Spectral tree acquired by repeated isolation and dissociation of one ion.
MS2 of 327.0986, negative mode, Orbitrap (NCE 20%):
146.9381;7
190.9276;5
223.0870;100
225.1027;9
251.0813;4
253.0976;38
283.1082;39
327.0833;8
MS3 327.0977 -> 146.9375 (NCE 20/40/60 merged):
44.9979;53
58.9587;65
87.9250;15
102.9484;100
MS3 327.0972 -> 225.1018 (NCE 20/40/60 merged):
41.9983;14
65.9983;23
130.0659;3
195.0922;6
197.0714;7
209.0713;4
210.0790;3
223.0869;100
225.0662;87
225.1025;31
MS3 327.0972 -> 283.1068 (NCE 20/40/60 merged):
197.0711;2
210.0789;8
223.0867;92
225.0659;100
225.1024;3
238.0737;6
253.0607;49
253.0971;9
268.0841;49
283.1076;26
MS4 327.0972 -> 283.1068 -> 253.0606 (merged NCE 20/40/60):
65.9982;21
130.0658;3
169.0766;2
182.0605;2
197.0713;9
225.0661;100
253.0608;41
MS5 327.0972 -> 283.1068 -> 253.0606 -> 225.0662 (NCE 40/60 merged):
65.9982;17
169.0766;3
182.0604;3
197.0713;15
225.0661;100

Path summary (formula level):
C17H15N2O5- -(C3H2O4)-> C14H13N2O-
C17H15N2O5- -(CO2)-> C16H15N2O3- -(C2H6)-> C14H9N2O3- -(CO)-> C13H9N2O2-
1. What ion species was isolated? [M-H]-
2. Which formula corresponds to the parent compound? C17H16N2O5
3. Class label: Naphthyridines
4. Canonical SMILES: COc1cc2nc(O)c3c(C)nc(C)c(C(=O)O)c3c2cc1OC
